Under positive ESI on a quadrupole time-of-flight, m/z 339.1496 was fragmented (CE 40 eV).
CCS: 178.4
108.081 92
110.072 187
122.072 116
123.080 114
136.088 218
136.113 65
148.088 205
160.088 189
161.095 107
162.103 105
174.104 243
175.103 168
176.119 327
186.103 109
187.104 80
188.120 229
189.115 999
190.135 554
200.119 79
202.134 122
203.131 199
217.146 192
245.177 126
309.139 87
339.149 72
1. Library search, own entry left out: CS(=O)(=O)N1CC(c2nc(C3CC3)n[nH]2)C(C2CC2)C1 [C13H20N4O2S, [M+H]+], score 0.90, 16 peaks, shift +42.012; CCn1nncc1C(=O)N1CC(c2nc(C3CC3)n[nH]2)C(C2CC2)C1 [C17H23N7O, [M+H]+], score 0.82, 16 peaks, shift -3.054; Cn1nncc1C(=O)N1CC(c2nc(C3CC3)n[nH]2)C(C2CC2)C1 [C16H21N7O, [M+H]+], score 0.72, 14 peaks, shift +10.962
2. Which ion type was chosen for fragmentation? [M+H]+
3. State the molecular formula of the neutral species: C15H22N4O3S
4. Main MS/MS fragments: 190.135 C11H16N3+, 188.120 C11H14N3+, 176.119 C10H14N3+, 174.104 C10H12N3+, 136.088 C7H10N3+
5. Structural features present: sulfonamide, pyrrolidine
6. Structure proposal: O=S(=O)(C1COC1)N1CC(c2nc(C3CC3)n[nH]2)C(C2CC2)C1
7. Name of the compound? 3-cyclopropyl-5-[(3R,4R)-4-cyclopropyl-1-(oxetane-3-sulfonyl)pyrrolidin-3-yl]-1H-1,2,4-triazole
